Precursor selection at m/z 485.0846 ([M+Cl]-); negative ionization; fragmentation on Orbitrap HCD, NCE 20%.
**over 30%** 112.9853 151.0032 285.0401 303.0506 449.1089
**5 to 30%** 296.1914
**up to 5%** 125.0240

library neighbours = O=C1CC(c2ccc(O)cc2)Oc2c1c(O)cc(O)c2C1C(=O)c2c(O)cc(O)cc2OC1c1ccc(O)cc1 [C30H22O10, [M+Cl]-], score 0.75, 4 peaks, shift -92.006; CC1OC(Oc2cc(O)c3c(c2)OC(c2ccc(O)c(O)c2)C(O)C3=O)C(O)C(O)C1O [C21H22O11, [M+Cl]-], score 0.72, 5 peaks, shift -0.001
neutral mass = 450.1162
formula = C21H22O11
neutral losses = ClH (hydrogen chloride) to 449.1089
groups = ketone; phenol; alcohol; glycoside; benzene ring
smiles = CC1OC(OC2C(=O)c3c(O)cc(O)cc3OC2c2ccc(O)c(O)c2)C(O)C(O)C1O
reported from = Smilax glabra, Vitis vinifera, Hypericum perforatum, Engelhardia roxburghiana, among others
